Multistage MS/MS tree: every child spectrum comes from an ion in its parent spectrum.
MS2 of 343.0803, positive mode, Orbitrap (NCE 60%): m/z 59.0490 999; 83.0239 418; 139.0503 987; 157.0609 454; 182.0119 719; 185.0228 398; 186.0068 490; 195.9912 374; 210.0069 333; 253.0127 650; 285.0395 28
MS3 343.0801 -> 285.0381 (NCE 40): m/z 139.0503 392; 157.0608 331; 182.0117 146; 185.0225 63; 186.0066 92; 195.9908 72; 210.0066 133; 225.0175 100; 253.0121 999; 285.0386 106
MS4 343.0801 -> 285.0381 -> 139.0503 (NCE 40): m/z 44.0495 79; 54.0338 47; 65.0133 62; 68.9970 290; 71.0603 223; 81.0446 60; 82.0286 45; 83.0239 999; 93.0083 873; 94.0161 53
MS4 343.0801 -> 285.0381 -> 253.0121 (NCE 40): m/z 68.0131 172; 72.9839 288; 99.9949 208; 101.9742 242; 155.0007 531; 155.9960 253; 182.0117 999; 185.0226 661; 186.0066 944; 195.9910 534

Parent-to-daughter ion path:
C13H16ClN4O5+ -(C3H6O)-> C10H10ClN4O4+ -(C4H3ClN2O2)-> C6H7N2O2+
C13H16ClN4O5+ -(C3H6O)-> C10H10ClN4O4+ -(CH4O)-> C9H6ClN4O3+
Adduct: [M+H]+
Formula: C13H15ClN4O5
Smiles: COCCOc1cnn(-c2nc(OC)cc(OC)n2)c(=O)c1Cl
